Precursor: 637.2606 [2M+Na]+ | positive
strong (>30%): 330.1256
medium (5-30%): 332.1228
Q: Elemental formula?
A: C15H21N3O2S
Q: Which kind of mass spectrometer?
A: Bruker timsTOF Pro 2
Q: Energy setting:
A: 40 eV
Q: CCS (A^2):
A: 244.0
